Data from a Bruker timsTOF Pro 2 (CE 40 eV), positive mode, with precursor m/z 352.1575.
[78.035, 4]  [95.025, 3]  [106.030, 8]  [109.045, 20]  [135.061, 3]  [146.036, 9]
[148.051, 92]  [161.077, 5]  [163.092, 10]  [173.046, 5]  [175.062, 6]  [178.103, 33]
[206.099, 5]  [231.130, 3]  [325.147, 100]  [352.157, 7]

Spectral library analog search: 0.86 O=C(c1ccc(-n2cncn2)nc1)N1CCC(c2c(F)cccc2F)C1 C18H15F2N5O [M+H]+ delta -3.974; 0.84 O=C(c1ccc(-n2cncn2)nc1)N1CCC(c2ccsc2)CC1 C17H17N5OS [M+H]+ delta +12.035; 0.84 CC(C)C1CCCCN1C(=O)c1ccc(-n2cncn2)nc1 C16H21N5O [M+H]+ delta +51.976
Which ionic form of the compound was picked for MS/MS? [M+H]+
Which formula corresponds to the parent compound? C19H18FN5O
Are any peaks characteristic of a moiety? 109.045 = fluorobenzyl
Proposed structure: O=C(c1ccc(-n2cncn2)nc1)N1CCC(Cc2ccc(F)cc2)C1
Proposed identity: 5-{3-[(4-fluorophenyl)methyl]pyrrolidine-1-carbonyl}-2-(1H-1,2,4-triazol-1-yl)pyridine
